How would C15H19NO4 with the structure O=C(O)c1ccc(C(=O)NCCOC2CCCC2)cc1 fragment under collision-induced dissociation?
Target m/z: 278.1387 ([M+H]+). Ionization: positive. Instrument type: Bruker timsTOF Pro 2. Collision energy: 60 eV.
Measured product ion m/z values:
149.0243;551,
121.0288;1000,
103.0184;145,
93.0341;276,
75.0237;180,
65.0394;380
